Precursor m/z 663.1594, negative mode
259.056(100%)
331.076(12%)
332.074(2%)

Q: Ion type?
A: [2M-H]-
Q: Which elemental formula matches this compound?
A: C16H16N2O4S
Q: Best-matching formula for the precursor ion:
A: C32H31N4O8S2-
Q: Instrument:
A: Bruker timsTOF Pro 2
Q: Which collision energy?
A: 40 eV
Q: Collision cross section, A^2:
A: 236.7
